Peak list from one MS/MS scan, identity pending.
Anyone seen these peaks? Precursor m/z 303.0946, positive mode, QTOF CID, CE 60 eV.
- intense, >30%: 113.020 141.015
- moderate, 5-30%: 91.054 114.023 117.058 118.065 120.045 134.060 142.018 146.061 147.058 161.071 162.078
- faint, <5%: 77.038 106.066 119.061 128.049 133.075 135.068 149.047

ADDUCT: [M+H]+
FORMULA: C16H12F2N2O2
SMILES: CN1C(=O)Cc2cc(NC(=O)c3cc(F)ccc3F)ccc21
